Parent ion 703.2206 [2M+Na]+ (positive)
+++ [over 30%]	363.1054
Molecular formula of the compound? C15H15F3N4O2. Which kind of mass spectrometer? Bruker timsTOF Pro 2. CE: 40 eV. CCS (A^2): 271.8.
